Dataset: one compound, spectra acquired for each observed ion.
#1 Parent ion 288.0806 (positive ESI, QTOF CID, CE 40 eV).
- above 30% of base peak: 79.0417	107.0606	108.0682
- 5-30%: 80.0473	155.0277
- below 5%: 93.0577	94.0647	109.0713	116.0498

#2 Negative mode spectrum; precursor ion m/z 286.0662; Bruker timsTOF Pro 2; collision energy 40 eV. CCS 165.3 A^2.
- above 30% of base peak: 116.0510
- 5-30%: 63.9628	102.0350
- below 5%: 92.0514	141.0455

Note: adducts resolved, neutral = 287.0733 from 288.0806 as [M+H]+; 287.0735 from 286.0662 as [M-H]-.
formula: C14H13N3O2S
fragments: from the [M+H]+ precursor, 155.0277 C6H7N2OS+; 108.0682 C6H8N2+; 107.0606 C6H7N2+; 79.0417 C5H5N+
smiles: N#Cc1ccc(CS(=O)(=O)NCc2cccnc2)cc1
